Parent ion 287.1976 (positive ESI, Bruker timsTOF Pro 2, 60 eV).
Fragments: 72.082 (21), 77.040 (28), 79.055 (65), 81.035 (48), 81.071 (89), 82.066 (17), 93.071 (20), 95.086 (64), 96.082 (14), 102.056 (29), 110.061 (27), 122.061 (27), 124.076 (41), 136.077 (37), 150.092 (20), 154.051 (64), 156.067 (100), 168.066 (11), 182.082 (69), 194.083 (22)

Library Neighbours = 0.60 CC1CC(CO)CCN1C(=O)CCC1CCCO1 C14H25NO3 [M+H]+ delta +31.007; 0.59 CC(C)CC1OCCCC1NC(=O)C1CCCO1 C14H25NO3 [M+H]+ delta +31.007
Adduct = [M+H]+
Formula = C14H26N2O4
Precursor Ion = C14H27N2O4+
Fragments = 182.082 C9H12NO3+; 156.067 C7H10NO3+; 81.071 C6H9+
Smiles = CC1CCC(CCC(=O)N(CCN(C)C)CC(=O)O)O1
Name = 2-{N-[2-(dimethylamino)ethyl]-3-(5-methyloxolan-2-yl)propanamido}acetic acid
